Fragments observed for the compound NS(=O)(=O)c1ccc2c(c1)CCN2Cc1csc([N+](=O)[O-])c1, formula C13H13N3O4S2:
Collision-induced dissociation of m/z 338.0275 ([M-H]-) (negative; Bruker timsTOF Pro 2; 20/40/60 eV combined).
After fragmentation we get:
m/z,I [%]
77.9661,6.1
79.9823,2.9
115.0426,4.0
116.0512,12.1
131.0621,15.8
169.0202,9.2
195.0236,100.0
196.0310,54.1
291.0276,33.6
338.0284,50.5
CCS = 185.3
